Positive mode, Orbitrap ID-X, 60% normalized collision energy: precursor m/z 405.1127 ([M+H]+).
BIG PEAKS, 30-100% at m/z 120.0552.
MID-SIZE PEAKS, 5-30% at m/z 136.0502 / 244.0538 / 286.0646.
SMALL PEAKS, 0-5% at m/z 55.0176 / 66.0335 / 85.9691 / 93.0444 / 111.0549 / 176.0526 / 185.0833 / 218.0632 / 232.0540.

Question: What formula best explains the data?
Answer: C20H16N6O2S
Question: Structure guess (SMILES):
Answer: Cc1sc(NC(=O)c2nccn3ccnc23)nc1-c1ccc2c(c1)CCC(=O)N2
